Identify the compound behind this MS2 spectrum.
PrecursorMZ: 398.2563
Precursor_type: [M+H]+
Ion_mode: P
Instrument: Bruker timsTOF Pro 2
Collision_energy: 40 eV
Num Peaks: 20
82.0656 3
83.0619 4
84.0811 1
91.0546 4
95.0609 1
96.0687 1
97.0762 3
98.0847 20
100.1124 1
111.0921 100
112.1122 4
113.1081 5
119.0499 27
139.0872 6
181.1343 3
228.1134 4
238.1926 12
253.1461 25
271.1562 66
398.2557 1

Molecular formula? C22H31N5O2
Annotated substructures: amide; tertiary amine; benzene ring; piperidine; piperazine
Annotated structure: c1(-c2nc(CN3CCN(CC(=O)N4CCCCC4C)CC3)no2)ccccc1C
